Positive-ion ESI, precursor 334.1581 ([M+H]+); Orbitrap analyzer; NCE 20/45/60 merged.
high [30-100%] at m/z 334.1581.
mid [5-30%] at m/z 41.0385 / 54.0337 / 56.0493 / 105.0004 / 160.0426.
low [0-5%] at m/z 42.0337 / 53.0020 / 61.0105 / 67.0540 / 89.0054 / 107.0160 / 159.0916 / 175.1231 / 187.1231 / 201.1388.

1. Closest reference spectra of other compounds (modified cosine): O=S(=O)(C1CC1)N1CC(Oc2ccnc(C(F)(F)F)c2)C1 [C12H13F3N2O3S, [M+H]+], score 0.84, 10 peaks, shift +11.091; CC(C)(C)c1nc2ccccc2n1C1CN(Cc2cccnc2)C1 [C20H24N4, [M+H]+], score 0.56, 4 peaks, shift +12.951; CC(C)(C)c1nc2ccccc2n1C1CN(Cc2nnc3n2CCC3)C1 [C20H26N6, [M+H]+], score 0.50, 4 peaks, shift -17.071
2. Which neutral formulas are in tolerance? C17H23N3O2S (-0.8 ppm), C14H27ClF3NS (+1.0 ppm), C14H21F2N3O4 (+2.4 ppm); 23 CHNOPSFCl formulas within 5 ppm
3. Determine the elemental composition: C17H23N3O2S
4. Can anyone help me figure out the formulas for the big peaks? 201.1388 C13H17N2+, 160.0426 C6H10NO2S+, 105.0004 C3H5O2S+, 56.0493 C3H6N+, 54.0337 C3H4N+, 42.0337 C2H4N+, 41.0385 C3H5+
5. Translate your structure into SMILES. CC(C)(C)c1nc2ccccc2n1C1CN(S(=O)(=O)C2CC2)C1
6. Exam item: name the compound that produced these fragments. 2-tert-butyl-1-[1-(cyclopropanesulfonyl)azetidin-3-yl]-1H-1,3-benzodiazole
